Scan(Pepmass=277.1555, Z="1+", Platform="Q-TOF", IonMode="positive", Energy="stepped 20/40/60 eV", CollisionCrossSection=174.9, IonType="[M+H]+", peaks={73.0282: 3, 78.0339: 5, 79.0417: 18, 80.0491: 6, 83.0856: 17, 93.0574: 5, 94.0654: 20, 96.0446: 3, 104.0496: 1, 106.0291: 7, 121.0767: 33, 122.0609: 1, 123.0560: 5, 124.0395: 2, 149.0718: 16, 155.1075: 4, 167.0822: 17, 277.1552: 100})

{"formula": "C15H20N2O3", "smiles": "O=C(NCCOC(=O)C1CCCCC1)c1ccncc1"}
